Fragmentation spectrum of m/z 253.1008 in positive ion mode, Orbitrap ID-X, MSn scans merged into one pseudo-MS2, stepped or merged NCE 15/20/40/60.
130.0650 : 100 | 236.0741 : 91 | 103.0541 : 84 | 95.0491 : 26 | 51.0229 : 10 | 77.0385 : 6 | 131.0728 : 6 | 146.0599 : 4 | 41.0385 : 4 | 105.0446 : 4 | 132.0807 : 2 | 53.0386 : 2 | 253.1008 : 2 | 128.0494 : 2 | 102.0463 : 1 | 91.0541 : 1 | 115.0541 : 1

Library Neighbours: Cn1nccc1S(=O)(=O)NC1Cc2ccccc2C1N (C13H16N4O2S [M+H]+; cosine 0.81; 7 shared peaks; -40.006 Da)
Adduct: [M+H]+
Neutral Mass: 252.0932
Formula: C12H16N2O2S
Neutral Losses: H3N (ammonia) to 236.0741
Rdbe: 6
Smiles: NC1c2ccccc2CC1NS(=O)(=O)C1CC1
